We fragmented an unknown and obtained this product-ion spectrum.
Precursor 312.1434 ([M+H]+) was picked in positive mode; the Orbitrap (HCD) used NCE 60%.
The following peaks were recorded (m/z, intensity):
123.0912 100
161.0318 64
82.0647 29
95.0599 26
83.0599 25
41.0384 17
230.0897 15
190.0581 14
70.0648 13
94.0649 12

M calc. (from [M+H]+): 312.1434 - 1.0073 = 311.1361 Da
5 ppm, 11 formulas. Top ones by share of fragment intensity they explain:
C9H22N5O5P +0.9 ppm, 100%
C14H16F3N5 +1.1 ppm, 100%
C11H23ClFN5S +4.7 ppm, 100%
Parsimony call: C14H16F3N5 (+1.1 ppm, RDBE 8) beats C9H22N5O5P, which covers the fragments equally but needs more heteroatom kinds.
Diagnostic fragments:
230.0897 C10H11F3N3+, loss of C4H6N2
190.0581 C7H7F3N3+, loss of C7H10N2
161.0318 C6H4F3N2+, loss of C8H13N3
123.0912 C7H11N2+, loss of C7H6F3N3
95.0599 C5H7N2+, loss of C9H10F3N3
83.0599 C4H7N2+, loss of C10H10F3N3
41.0384 C3H5+, loss of C11H12F3N5
Proposed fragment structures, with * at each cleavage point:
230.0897 *CC1CN(c2cc(C(F)(F)F)nc(C)n2)C1
161.0318 *c1cc(C(F)(F)F)nc(C)n1
95.0599 *Cn1ccnc1C
83.0599 *n1ccnc1C
We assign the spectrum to 2-methyl-4-{3-[(2-methyl-1H-imidazol-1-yl)methyl]azetidin-1-yl}-6-(trifluoromethyl)pyrimidine, formula C14H16F3N5, SMILES Cc1nc(N2CC(Cn3ccnc3C)C2)cc(C(F)(F)F)n1.
